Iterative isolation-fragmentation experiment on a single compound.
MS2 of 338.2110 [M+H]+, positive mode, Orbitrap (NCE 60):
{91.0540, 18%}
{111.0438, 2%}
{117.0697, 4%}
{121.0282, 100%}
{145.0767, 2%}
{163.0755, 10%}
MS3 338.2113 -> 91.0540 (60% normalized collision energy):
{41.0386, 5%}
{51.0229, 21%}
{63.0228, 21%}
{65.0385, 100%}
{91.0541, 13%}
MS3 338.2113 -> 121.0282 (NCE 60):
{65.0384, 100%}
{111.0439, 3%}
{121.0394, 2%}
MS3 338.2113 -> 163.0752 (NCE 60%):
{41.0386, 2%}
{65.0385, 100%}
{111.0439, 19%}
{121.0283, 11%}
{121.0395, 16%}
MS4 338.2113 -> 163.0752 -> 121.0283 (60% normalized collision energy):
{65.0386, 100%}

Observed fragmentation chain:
C22H28NO2+ -(C15H21NO2)-> C7H7+
C22H28NO2+ -(C15H23N)-> C7H5O2+
C22H28NO2+ -(C12H17N)-> C10H11O2+ -(C3H6)-> C7H5O2+
FORMULA	C22H27NO2
SMILES	C(=O)(c1ccc(OCCC)cc1)N1CCC(Cc2ccccc2)CC1
